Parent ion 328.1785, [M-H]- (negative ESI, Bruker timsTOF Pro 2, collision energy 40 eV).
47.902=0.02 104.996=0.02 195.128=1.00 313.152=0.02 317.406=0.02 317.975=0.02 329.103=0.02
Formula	C17H23N5O2
Precursor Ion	C17H22N5O2-
Rdbe	9
Smiles	O=C(c1cc[nH]c1C1CC1)N1CCCCC1c1nc(COC)n[nH]1
